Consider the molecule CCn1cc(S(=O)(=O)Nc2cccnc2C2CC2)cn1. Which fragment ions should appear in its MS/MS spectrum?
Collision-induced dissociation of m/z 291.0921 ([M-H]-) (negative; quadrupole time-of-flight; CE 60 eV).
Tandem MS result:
80.037 5%
93.045 2%
95.061 100%
117.046 18%
131.061 21%
